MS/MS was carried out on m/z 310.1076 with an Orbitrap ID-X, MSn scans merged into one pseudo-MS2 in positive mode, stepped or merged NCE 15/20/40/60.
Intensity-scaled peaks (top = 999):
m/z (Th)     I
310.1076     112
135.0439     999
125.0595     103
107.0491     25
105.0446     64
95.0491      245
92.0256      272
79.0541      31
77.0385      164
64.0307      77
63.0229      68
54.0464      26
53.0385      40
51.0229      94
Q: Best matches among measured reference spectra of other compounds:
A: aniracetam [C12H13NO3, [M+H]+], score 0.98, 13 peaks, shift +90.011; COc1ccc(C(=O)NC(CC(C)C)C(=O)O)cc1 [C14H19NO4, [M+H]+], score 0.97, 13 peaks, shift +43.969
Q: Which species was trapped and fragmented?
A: [M+H-H2O]+
Q: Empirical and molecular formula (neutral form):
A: C18H17NO5
Q: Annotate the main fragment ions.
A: 135.0439 C8H7O2+; 95.0491 C6H7O+; 92.0256 C6H4O+; 77.0385 C6H5+; 51.0229 C4H3+
Q: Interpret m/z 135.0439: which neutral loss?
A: C10H9NO2
Q: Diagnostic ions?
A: 135.0439 = methylenedioxybenzyl or methoxybenzoyl; 77.0385 = phenyl
Q: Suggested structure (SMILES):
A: COc1ccc(C(=O)NCC(O)(c2ccoc2)c2ccco2)cc1
